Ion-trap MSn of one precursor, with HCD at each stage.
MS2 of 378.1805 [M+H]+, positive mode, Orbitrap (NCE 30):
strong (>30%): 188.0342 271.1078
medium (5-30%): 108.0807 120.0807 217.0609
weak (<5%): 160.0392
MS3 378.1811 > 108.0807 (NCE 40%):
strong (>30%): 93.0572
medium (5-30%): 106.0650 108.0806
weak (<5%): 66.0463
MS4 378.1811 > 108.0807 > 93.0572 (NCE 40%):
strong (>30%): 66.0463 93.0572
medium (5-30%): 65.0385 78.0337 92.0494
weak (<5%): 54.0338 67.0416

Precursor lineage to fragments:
C22H24N3O3+ -(C15H14N2O3)-> C7H10N+ -(CH3)-> C6H7N+
Question: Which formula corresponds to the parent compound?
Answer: C22H23N3O3
Question: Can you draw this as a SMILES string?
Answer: CN1C(=O)c2ccc(C(=O)N3CCC(N(C)c4ccccc4)CC3)cc2C1=O
